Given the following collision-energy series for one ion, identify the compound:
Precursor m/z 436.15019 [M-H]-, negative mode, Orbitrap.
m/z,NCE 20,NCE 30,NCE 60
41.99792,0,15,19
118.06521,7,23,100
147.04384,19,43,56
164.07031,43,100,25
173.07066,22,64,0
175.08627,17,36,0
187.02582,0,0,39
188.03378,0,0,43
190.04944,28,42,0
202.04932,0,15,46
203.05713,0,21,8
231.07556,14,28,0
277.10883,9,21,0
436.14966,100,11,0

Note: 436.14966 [C23H22N3O6-] is the top peak at low CE, replaced by 118.06521 [C8H8N-] once the energy is high.
- Formula: C23H23N3O6
- Write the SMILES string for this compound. COc1ccc(-c2ccc(=O)n(CC(=O)NC(Cc3ccccc3)C(=O)O)n2)cc1OC
